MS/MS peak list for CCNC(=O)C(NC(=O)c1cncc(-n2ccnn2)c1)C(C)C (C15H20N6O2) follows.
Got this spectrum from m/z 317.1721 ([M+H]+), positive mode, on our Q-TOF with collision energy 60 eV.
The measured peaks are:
#m/z INTENSITY Annotation
63.0222 8 C5H3+
70.0660 7 C4H8N+
76.0187 39 C5H2N+
78.0362 18 C5H4N+
79.0429 16 C5H5N+
90.0348 100 C6H4N+
93.0453 13 C5H5N2+
105.0230 7 C6H3NO+
117.0451 91
118.0655 7
133.0410 6
134.0487 9
145.0391 10
147.0573 18
161.0717 11
CCS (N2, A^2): 251.3
